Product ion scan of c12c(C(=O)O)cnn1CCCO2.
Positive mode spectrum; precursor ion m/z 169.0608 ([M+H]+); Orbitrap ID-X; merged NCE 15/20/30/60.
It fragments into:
42.0337:3 69.0444:9[C3H5N2+] 97.0394:13[C4H5N2O+] 109.0146:4 111.0187:7[C4H3N2O2+] 125.0707:7[C6H9N2O+] 141.0293:5[C5H5N2O3+] 169.0607:100[C7H9N2O3+]
